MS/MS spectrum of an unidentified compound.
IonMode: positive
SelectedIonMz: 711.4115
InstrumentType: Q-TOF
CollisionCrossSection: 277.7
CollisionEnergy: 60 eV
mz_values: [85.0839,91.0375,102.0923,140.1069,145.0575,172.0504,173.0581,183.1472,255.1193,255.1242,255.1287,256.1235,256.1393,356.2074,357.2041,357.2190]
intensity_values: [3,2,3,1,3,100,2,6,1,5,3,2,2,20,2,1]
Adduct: [2M+H]+
Precursor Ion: C38H51N10O4+
Fragments: 356.2074 C19H26N5O2+, 255.1242 C14H15N4O+, 183.1472 C10H19N2O+, 172.0504 C9H6N3O+, 102.0923 C5H12NO+
Formula: C19H25N5O2
Smiles: CC1CN(C2CCN(C(=O)c3ccc(-c4ncn[nH]4)cc3)CC2)CCO1
